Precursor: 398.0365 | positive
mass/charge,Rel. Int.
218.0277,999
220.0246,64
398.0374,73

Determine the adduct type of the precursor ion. [M+H]+. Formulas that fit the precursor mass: C19H12ClN3O3S (+1.1 ppm), C13H8FN5O9 (-3.5 ppm), C16H7F4N3O5 (-7.5 ppm); 211 CHNOPSFCl formulas within 10 ppm. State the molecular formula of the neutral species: C19H12ClN3O3S. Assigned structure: O=S1(=O)c2cccc3cccc(c23)N1Cc1nc(-c2cccc(Cl)c2)no1. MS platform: Bruker timsTOF Pro 2. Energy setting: 20 eV. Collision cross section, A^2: 187.2.
